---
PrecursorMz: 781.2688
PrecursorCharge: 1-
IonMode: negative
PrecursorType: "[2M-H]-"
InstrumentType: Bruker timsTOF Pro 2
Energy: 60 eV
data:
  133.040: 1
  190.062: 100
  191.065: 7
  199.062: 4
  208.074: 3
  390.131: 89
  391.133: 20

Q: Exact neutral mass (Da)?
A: 391.1393
Q: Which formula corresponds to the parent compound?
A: C19H17N7O3
Q: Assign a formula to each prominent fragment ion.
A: 390.131 C19H16N7O3-; 199.062 C10H7N4O-; 190.062 C9H8N3O2-
Q: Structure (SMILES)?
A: Cn1cnc(-c2cccc(NC(=O)c3cnc4c(c3)c(=O)n(C)c(=O)n4C)c2)n1
